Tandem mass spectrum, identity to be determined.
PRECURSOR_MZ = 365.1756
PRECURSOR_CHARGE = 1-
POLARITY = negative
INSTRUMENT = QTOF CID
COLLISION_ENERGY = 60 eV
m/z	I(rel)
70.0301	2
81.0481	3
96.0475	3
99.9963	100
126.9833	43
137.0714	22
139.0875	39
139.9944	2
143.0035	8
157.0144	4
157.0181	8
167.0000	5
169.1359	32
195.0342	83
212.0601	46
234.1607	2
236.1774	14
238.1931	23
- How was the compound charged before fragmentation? [M-H]-
- Predicted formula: C18H27ClN4O2
- Annotated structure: C1CCCN(C(C)C(=O)NC2CCN(C(=O)c3cc(Cl)c[nH]3)C2)CC1
